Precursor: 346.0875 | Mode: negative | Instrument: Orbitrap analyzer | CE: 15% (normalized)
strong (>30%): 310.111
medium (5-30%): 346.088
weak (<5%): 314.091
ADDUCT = [M+Cl]-
FORMULA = C16H14FN5O
SMILES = Cn1cc(-c2ncccc2CNC(=O)c2cncc(F)c2)cn1
